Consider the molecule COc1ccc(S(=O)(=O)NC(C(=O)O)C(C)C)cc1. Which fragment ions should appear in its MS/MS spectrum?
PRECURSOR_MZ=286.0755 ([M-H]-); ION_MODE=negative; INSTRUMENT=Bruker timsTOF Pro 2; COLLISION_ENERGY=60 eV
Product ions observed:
63.963	29	O2S-
92.027	100	C6H4O-
107.038	100
107.050	16	C7H7O-
108.022	20
155.986	2	C6H4O3S-
170.996	4
171.001	6	C6H5NO3S-
171.011	2	C7H7O3S-
186.022	4	C7H8NO3S-
Ion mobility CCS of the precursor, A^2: 164.9
